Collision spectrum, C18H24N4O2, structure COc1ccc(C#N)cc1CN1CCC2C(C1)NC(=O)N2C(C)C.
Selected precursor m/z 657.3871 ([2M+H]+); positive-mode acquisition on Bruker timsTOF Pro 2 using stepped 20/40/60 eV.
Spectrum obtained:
146.0604 201 C9H8NO+
287.1506 34 C15H19N4O2+
329.1976 999 C18H25N4O2+
